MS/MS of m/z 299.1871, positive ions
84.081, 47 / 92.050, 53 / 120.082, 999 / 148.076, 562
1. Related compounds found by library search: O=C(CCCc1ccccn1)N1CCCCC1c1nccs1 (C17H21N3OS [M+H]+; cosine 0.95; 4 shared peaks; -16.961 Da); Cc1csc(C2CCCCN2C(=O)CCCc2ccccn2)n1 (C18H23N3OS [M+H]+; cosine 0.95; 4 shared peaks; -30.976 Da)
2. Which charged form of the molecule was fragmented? [M+H]+
3. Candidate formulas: C17H22N4O (+1.6 ppm), C14H23FN4O2 (-2.3 ppm), C17H30S2 (+3.1 ppm), C11H27ClN4O3 (+8.9 ppm); 18 CHNOPSFCl formulas within 10 ppm
4. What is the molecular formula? C17H22N4O
5. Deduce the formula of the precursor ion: C17H23N4O+
6. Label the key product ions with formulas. 148.076 C9H10NO+; 120.082 C8H10N+; 92.050 C6H6N+; 84.081 C5H10N+
7. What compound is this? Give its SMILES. O=C(CCCc1ccccn1)N1CCCC(n2cccn2)C1
8. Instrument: Bruker timsTOF Pro 2
9. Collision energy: 40 eV
10. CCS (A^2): 167.8
